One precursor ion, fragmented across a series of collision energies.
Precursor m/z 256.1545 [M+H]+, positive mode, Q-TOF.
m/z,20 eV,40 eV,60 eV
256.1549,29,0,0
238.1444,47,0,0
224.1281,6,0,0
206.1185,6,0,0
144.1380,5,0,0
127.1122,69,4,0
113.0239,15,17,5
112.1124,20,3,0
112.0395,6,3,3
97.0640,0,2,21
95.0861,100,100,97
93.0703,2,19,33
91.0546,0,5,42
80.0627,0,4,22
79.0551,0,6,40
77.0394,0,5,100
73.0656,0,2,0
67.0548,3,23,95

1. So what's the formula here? C13H21NO4
2. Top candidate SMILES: COC1(C)CC(NC(=O)C2CC2C(=O)O)C1(C)C
